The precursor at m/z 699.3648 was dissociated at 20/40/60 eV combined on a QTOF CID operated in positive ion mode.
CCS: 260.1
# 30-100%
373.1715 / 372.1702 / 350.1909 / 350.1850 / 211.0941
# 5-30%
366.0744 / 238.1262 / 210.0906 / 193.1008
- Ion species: [2M+H]+
- What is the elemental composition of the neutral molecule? C21H23N3O2
- Precursor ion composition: C42H47N6O4+
- Determine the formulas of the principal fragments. 350.1850 C21H24N3O2+, 210.0906 C14H12NO+, 193.1008 C15H13+
- Which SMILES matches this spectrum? O=C(NCc1cc(C)on1)N1CCC(c2cccc3ccccc23)CC1
- Common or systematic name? N-[(5-methyl-1,2-oxazol-3-yl)methyl]-4-(naphthalen-1-yl)piperidine-1-carboxamide
